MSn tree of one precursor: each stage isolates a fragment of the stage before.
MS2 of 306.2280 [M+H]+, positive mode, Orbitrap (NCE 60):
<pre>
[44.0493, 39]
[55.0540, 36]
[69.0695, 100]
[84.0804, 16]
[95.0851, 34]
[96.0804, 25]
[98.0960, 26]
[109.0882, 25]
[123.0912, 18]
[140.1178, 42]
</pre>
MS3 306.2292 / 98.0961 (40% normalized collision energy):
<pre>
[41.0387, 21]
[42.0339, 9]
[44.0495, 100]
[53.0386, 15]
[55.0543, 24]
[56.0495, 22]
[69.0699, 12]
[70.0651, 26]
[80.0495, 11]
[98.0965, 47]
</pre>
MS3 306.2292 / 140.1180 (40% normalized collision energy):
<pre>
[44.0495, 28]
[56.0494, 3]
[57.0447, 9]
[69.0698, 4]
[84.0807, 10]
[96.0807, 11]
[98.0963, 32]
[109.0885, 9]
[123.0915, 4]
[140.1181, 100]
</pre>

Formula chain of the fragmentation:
C16H28N5O+, minus C10H16N4O gives C6H12N+
Anyone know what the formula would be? C16H27N5O
Translate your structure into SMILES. CC1CCCCC1CC(=O)N1CCCC(Cc2nn[nH]n2)C1
